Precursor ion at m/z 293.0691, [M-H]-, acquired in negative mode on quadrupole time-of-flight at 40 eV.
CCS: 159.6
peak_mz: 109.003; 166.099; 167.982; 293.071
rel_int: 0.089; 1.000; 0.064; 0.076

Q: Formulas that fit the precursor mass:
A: C10H13F3N4OS (+0.5 ppm), C8H15F4N2O3P (+2.5 ppm), C13H12F2N4S (+4.4 ppm), C11H16ClFN2O4 (-6.4 ppm), C9H11N8O2P (+7.2 ppm); 50 CHNOPSFCl formulas within 10 ppm
Q: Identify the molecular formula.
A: C10H13F3N4OS
Q: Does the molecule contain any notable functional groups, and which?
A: amide, piperidine, trifluoromethyl
Q: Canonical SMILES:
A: CC1CCC(C(N)=O)CN1c1nnc(C(F)(F)F)s1
